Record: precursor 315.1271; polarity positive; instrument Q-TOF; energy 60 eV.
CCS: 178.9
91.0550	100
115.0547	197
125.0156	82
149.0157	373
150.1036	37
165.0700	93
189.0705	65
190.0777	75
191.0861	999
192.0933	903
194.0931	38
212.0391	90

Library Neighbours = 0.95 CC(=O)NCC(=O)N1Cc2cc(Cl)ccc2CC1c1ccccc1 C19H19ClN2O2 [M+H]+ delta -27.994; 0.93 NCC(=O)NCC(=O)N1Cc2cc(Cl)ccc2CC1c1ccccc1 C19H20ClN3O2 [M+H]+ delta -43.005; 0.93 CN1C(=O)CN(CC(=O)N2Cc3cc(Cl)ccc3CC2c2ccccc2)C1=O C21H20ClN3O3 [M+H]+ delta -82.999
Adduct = [M+H]+
Formula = C18H19ClN2O
Precursor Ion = C18H20ClN2O+
Fragments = 192.0933 C15H12+; 191.0861 C15H11+; 149.0157 C9H6Cl+
Smiles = NCCC(=O)N1Cc2cc(Cl)ccc2CC1c1ccccc1
